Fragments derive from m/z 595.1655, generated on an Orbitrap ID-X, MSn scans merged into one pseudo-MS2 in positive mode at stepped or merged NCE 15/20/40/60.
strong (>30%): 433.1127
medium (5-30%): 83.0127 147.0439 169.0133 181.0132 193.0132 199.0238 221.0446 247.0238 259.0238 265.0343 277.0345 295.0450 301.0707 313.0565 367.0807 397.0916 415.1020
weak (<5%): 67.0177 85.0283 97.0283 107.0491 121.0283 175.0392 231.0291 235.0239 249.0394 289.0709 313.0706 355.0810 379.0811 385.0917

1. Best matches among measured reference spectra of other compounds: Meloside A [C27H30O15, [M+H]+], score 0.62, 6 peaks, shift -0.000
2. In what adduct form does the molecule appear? [M+H-H2O]+
3. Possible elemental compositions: C27H32O16 (-0.4 ppm), C22H26F6N8O4S (-2.3 ppm), C19H36Cl2F6N6OS2 (+2.4 ppm), C19H35F6N2O9PS (-2.8 ppm), C23H37ClF4N2O6S2 (-4.9 ppm); 483 CHNOPSFCl formulas within 5 ppm
4. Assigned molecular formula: C27H32O16
5. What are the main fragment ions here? 433.1127 C21H21O10+, 301.0707 C16H13O6+, 277.0345 C13H9O7+, 199.0238 C8H7O6+, 181.0132 C8H5O5+
6. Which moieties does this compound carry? ketone; phenol; alcohol; benzene ring
7. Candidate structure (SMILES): O=C1C(=C(O)C=Cc2ccc(O)cc2)C(O)=C(C2OC(CO)C(O)C(O)C2O)C(=O)C1(O)C1OC(CO)C(O)C(O)C1O
8. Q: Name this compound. Hydroxysafflor Yellow A
9. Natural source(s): Carthamus tinctorius
